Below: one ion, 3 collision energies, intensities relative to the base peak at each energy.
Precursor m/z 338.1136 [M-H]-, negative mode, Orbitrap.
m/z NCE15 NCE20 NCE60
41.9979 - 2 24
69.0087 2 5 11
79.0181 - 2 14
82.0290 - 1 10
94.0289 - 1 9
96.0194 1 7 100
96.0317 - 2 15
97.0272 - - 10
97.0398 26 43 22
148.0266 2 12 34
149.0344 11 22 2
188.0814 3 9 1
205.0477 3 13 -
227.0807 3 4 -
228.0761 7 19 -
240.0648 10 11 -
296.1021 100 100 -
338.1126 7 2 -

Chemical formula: C18H17N3O4
Elucidated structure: Cc1cc(NC(=O)C(Cc2ccccc2)NC(=O)c2ccco2)no1
